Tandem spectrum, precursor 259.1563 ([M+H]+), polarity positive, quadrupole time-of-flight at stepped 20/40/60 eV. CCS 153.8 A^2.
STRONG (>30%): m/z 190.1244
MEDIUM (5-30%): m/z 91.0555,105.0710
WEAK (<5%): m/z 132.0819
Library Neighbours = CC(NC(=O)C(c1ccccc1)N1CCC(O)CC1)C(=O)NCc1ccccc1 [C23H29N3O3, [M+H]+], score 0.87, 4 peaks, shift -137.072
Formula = C14H18N4O
Diagnostic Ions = 91.0555 = benzyl/tropylium
Groups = amide, benzene ring
Smiles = CC(Cn1cncn1)NC(=O)CCc1ccccc1
